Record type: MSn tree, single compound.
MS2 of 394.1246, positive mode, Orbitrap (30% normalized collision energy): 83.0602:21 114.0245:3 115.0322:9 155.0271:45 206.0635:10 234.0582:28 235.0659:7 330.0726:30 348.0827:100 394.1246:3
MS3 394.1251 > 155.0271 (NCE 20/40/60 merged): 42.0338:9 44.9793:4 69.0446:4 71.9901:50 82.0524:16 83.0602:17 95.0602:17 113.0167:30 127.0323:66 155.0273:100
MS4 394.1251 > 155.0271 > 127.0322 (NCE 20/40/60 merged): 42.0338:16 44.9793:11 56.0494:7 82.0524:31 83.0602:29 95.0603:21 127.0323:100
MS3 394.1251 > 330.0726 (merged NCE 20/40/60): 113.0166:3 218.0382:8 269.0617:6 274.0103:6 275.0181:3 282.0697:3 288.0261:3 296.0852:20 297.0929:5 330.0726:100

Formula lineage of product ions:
C18H24N3O3S2+ -(C12H17NO2S)-> C6H7N2OS+ -(CO)-> C5H7N2S+
C18H24N3O3S2+ -(C2H8O2)-> C16H16N3OS2+
ADDUCT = [M+H]+
FORMULA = C18H23N3O3S2
SMILES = CCOC(=O)c1c(NC(=O)CSc2nccn2C)sc2c1CCCCC2
